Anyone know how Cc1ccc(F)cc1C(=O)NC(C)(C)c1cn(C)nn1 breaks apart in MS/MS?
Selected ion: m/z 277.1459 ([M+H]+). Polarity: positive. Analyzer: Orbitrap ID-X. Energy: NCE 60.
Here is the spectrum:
# 30-100%
42.034, 80.049, 81.057
# 5-30%
41.038 [C3H5+], 55.054, 68.049 [C4H6N+], 79.054, 94.065, 95.049, 109.044 [C7H6F+], 137.039 [C8H6FO+]
# 0-5%
53.038, 56.049 [C3H6N+], 67.041 [C4H5N+], 67.054, 69.070, 77.038 [C6H5+], 96.081, 105.044 [C6H5N2+], 124.087 [C6H10N3+]
